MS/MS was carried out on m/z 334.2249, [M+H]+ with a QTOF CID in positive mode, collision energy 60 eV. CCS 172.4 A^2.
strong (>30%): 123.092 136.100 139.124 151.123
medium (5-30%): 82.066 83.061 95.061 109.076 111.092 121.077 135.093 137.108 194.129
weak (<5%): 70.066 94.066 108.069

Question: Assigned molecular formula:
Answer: C17H27N5O2
Question: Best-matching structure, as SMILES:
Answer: CCc1nn(C)c(CC)c1CNC(=O)NC(C)c1c(C)noc1C
